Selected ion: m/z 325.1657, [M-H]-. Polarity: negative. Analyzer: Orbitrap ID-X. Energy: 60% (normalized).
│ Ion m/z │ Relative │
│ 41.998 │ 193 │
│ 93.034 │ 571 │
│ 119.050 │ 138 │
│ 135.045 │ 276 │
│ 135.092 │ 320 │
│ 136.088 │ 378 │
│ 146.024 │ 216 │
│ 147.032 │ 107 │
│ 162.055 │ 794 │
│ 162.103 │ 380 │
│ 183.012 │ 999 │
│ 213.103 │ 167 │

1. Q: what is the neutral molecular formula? C18H22N4O2
2. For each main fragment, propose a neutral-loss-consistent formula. 162.103 C9H12N3-, 162.055 C9H8NO2-, 136.088 C7H10N3-, 135.092 C8H11N2-, 93.034 C6H5O-
3. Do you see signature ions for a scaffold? 41.998 = cyanate
4. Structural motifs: amide, phenol, benzene ring, piperazine, pyrimidine
5. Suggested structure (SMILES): CC(C)c1nccc(N2CCN(C(=O)c3cccc(O)c3)CC2)n1
